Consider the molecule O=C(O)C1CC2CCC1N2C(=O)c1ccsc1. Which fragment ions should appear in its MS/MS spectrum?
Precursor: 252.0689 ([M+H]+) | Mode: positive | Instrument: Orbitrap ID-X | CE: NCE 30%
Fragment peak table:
small peaks [<5%]: 80.049 [C5H6N+],81.070 [C6H9+],252.069 [C12H14NO3S+] | mid-size peaks [5-30%]: 124.075 [C7H10NO+],128.016 [C5H6NOS+] | big peaks [>30%]: 110.990 [C5H3OS+]
